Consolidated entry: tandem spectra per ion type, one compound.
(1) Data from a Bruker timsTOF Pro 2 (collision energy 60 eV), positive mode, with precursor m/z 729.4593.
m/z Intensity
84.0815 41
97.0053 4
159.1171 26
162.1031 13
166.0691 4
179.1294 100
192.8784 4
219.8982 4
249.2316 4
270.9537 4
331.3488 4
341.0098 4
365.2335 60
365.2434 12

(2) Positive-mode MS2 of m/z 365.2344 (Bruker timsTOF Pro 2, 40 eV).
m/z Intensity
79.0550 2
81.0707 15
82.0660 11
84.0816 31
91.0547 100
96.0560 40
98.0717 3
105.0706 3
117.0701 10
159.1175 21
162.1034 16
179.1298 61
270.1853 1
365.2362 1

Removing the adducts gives 364.2260 from 729.4593 as [2M+H]+, 364.2271 from 365.2344 as [M+H]+.
{"formula": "C22H28N4O", "fragments": "from the [M+H]+ precursor, 179.1298 C9H15N4+, 159.1175 C12H15+, 96.0560 C4H6N3+, 91.0547 C7H7+, 84.0816 C5H10N+", "smiles": "O=C(C1CCC(c2ccccc2)CC1)N1CCC(Nc2cccnn2)CC1"}
